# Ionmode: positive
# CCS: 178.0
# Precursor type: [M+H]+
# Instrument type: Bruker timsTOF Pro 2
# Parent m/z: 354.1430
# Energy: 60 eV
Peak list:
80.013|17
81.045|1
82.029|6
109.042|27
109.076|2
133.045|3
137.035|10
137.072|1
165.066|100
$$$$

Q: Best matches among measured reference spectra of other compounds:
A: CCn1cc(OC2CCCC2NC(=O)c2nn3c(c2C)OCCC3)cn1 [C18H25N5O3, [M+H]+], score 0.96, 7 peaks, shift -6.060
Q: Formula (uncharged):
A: C17H18F3N3O2
Q: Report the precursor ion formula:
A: C17H19F3N3O2+
Q: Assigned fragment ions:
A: 165.066 C8H9N2O2+, 137.035 C6H5N2O2+, 80.013 C4H2NO+
Q: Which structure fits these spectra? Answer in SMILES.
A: Cc1c(C(=O)NC(C)(c2ccccc2)C(F)(F)F)nn2c1OCCC2
